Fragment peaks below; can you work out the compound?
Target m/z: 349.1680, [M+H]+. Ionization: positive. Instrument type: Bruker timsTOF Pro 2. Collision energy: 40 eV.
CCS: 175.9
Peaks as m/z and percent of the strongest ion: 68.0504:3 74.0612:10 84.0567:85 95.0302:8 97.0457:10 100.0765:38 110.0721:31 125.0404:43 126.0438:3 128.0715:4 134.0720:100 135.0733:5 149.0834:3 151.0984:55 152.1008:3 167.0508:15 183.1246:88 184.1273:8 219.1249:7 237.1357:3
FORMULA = C17H21FN4O3
SMILES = COC1CC(c2nc(C)n[nH]2)N(C(=O)CCOc2ccc(F)cc2)C1
